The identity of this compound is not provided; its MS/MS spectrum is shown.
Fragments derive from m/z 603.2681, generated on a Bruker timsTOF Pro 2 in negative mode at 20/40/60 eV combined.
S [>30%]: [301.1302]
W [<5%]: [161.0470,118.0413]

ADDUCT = [2M-H]-
NEUTRAL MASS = 302.1379
PRECURSOR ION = C30H35N8O6-
FRAGMENTS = 301.1302 C15H17N4O3-; 161.0470 C7H5N4O-
FORMULA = C15H18N4O3
RDBE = 9
GROUPS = carboxylic acid, amide, pyrazole, pyrimidine
SMILES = CC1(NC(=O)c2cnn3cccnc23)CCCCC1C(=O)O
